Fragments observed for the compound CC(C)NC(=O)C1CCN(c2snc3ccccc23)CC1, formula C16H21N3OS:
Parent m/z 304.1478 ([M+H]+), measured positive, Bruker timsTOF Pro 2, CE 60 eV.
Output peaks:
LESS ABUNDANT | 69.0703 [C5H9+] 102.0344 117.0455 118.0528 129.0456 131.0608 135.0150 [C7H5NS+] 149.0299
ABUNDANT | 109.0114 112.0763 [C6H10NO+] 136.0225 [C7H6NS+] 163.0332 [C8H7N2S+]
